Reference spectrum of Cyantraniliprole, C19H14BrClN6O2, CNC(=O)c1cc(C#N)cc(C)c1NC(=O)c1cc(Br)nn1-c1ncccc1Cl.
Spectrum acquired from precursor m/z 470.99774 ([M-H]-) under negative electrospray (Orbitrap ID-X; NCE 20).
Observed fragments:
intense:
201.96152
moderate:
144.94034 [C3H2BrN2-]	214.06154 [C11H8N3O2-]	377.99860 [C17H9BrN5O-]
faint:
78.91858 [Br-]	341.99829 [C14H9BrN5O-]	435.02020 [C19H12BrN6O2-]
